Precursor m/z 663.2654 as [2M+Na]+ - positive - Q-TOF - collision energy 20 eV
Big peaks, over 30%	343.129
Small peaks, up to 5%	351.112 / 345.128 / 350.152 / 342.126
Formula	C17H16N6O
